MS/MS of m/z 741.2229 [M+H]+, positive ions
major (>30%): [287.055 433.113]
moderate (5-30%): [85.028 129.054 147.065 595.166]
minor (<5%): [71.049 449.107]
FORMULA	C33H40O19
FRAGMENTS	595.166 C27H31O15+; 433.113 C21H21O10+; 287.055 C15H11O6+
CLASS	Phenylpropanoids and polyketides / Flavonoids
SMILES	CC1OC(OCC2OC(Oc3c(-c4ccc(O)cc4)oc4cc(OC5OC(C)C(O)C(O)C5O)cc(O)c4c3=O)C(O)C(O)C2O)C(O)C(O)C1O
NAME	Robinin
REPORTED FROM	Melilotus officinalis, Phaseolus vulgaris, Oxytropis muricata, among others
INSTRUMENT	Orbitrap ID-X
COLLISION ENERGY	15% (normalized)
